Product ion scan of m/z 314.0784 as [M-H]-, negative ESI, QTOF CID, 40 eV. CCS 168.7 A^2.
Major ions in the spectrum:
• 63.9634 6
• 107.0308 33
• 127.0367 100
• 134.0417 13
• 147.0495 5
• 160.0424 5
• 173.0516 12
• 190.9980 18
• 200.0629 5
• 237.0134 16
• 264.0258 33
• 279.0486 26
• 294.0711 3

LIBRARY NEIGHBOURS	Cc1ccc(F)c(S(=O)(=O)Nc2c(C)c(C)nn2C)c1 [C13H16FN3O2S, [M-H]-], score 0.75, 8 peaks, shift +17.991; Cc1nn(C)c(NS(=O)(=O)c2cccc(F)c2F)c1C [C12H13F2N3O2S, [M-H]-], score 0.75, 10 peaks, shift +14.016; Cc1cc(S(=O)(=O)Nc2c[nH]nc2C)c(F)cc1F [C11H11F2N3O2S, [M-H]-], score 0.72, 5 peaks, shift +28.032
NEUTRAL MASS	315.0853
FORMULA	C13H15F2N3O2S
GROUPS	sulfonamide, benzene ring, pyrazole, aryl fluoride
SMILES	S(=O)(=O)(Nc1cn(C)nc1CC)c1cc(C)c(F)cc1F
